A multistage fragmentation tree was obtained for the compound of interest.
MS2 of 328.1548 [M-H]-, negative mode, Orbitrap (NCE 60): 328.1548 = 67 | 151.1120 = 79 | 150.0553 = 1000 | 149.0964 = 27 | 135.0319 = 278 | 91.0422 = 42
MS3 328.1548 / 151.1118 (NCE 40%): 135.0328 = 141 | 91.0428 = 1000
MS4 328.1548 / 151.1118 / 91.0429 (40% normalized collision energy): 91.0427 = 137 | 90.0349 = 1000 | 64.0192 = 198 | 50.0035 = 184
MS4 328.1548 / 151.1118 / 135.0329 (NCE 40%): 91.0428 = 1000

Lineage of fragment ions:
C19H22NO4-, minus C9H7NO3 gives C10H15O-
{"formula": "C19H23NO4", "class": "Benzenoids / Benzene and substituted derivatives", "smiles": "COC(=O)c1ccc(NC(=O)C23CCC(C)(C(=O)C2)C3(C)C)cc1"}
